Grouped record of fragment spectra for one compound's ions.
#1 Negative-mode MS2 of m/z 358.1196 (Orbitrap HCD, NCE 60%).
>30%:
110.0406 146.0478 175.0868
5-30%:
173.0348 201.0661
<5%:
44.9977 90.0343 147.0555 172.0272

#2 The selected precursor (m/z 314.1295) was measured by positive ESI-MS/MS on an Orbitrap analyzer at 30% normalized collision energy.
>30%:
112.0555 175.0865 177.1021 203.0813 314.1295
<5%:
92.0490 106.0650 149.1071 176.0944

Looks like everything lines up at 313.1214 from 358.1196 as [M+HCOO]-, 313.1222 from 314.1295 as [M+H]+ neutral.
1. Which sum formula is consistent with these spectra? C17H16FN3O2
2. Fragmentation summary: from the [M+HCOO]- precursor, 201.0661 C11H9N2O2-, 175.0868 C10H11N2O-, 173.0348 C9H5N2O2-, 146.0478 C8H6N2O-, 110.0406 C6H5FN-
3. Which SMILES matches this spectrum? c1cc(F)ccc1NC(=O)Nc1ccc2c(c1)CC(=O)N2CC
